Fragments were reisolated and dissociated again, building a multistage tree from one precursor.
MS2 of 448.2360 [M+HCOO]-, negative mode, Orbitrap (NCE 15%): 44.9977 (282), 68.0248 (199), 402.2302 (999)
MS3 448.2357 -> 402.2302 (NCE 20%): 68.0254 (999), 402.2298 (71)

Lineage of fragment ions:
C25H30N5O3- -(CH2O2)-> C24H28N5O-
Q: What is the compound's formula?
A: C24H29N5O
Q: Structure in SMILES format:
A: CC1CCN(C(CNC(=O)c2ccccc2Cn2cncn2)c2ccccc2)CC1
